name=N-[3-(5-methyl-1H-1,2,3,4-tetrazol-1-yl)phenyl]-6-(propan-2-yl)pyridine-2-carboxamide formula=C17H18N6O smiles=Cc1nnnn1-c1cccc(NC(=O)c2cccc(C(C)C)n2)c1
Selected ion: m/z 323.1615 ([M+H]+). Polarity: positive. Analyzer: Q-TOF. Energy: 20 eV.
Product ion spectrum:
# >30%
120.082 277.146
# 5-30%
93.070 138.092 148.076 254.130 278.140 280.145 295.156 323.162
# <5%
91.055 236.119
CCS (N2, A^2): 187.9
